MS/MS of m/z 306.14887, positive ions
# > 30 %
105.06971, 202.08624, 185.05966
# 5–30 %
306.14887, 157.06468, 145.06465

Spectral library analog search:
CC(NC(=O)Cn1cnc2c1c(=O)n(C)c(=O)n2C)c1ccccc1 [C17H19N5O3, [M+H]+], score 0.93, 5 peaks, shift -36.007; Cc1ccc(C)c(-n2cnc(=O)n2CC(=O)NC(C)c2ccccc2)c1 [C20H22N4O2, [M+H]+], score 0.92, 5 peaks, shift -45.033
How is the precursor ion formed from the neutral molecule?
[M+H]+
State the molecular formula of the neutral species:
C20H19NO2
Which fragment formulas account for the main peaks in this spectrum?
202.08624 C12H12NO2+, 185.05966 C12H9O2+, 157.06468 C11H9O+, 145.06465 C10H9O+, 105.06971 C8H9+
What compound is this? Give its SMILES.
CC(NC(=O)COc1cccc2ccccc12)c1ccccc1
MS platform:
Orbitrap ID-X
Which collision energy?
15% (normalized)
